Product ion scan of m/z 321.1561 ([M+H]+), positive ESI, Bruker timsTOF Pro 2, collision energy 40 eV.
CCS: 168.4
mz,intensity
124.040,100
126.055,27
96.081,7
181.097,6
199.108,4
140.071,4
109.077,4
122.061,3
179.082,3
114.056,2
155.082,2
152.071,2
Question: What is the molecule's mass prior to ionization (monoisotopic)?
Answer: 320.1485
Question: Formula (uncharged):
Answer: C15H20N4O4
Question: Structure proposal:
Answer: CCc1ocnc1C(=O)N1CC(N2CC(C(=O)NC)CC2=O)C1
